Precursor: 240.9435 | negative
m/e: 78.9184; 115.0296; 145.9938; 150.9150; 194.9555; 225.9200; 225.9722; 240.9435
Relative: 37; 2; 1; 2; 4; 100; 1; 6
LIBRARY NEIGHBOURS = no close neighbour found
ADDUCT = [M-H]-
FORMULA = C8H7BrN2S
PRECURSOR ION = C8H6BrN2S-
NEUTRAL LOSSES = CH3 (a methyl radical) to 225.9200
GROUPS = thioether; benzene ring; imidazole; aryl bromide
SMILES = c1(SC)nc2ccc(Br)cc2[nH]1
INSTRUMENT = Orbitrap ID-X
COLLISION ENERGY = NCE 45
